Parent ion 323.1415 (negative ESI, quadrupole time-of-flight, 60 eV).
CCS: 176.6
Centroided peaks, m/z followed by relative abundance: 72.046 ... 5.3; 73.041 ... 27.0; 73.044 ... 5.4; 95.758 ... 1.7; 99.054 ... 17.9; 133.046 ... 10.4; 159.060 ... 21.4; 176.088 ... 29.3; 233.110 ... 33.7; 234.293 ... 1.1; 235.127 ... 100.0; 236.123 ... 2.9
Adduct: [M+HCOO]-
Neutral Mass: 278.1431
Formula: C15H19FN2O2
Smiles: CC(=O)NCC(=O)NC1CCC(c2ccc(F)cc2)C1
Name: 2-acetamido-N-[3-(4-fluorophenyl)cyclopentyl]acetamide
